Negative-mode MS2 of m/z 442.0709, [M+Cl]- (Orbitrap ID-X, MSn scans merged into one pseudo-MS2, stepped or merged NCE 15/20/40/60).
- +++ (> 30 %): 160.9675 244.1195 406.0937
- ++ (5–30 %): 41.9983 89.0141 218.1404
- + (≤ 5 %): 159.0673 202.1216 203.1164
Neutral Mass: 407.1028
Candidate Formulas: C12H19Cl2F4N7 (0.0 ppm), C17H19Cl2N7O (-3.2 ppm), C9H19ClF5N5O5 (+4.9 ppm); 90 CHNOPSFCl formulas within 5 ppm
Formula: C17H19Cl2N7O
Fragments: 406.0937 C17H18Cl2N7O-, 244.1195 C12H14N5O-, 218.1404 C11H16N5-, 160.9675 C5H3Cl2N2-, 89.0141 C5HN2-
Diagnostic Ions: 41.9983 = cyanate
Rdbe: 11
Class: Organoheterocyclic compounds / Pyrazolopyridines
Smiles: Cc1nn(C)c2nc(NNC(=O)Nc3cc(Cl)nc(Cl)c3)cc(C(C)C)c12
